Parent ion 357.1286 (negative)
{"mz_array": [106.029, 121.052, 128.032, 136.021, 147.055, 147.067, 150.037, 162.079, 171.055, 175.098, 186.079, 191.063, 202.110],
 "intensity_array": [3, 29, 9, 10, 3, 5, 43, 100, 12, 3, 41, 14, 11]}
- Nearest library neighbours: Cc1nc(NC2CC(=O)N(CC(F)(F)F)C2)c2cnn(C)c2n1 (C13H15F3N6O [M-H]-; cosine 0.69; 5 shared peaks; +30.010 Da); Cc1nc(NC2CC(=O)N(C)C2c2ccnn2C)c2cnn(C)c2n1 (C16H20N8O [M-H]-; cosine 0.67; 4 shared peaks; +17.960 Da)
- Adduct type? [M-H]-
- Formula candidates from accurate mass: C17H16F2N6O (+1.4 ppm), C16H26N2O3S2 (-7.3 ppm), C14H27ClO8 (-10.0 ppm); 90 CHNOPSFCl formulas within 10 ppm
- Which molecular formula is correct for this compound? C17H16F2N6O
- Tentative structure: Cc1nc(NC2CC(=O)N(c3c(F)cccc3F)C2)c2cnn(C)c2n1
- MS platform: Bruker timsTOF Pro 2
- Energy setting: 40 eV
- Collision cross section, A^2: 188.6
